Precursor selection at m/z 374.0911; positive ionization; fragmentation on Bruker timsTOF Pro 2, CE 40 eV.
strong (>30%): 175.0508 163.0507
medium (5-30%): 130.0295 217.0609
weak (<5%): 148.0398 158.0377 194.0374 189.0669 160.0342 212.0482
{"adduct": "[M+H]+", "formula": "C18H16ClN3O4", "fragments": "217.0609 C11H9N2O3+, 175.0508 C9H7N2O2+, 163.0507 C8H7N2O2+, 148.0398 C8H6NO2+, 130.0295 C8H4NO+", "groups": "amide, methoxy, benzene ring, aryl chloride", "smiles": "COc1ccc(Cl)cc1NC(=O)CCn1[nH]c(=O)c2ccccc2c1=O"}
